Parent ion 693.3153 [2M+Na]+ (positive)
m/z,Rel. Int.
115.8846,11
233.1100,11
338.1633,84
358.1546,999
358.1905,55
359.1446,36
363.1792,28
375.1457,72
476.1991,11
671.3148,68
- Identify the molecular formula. C20H21N3O2
- Which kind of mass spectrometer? Bruker timsTOF Pro 2
- Energy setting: 20 eV
- CCS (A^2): 246.5
